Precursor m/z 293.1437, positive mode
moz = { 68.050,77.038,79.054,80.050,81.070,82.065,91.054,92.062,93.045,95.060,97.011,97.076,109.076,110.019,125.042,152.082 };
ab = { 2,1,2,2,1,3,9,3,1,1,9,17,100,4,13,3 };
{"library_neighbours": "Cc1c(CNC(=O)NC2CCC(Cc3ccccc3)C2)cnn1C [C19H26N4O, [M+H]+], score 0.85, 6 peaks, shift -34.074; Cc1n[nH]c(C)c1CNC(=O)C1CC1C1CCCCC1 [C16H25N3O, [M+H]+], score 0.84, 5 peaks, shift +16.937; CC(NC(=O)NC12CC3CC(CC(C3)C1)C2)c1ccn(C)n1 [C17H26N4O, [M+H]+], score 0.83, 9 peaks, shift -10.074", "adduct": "[M+H]+", "formula": "C14H20N4OS", "smiles": "N(Cc1cnn(C)c1C)C(=O)NCc1cc(C)sc1C", "instrument": "Bruker timsTOF Pro 2", "collision_energy": "60 eV", "ccs": "170.9"}
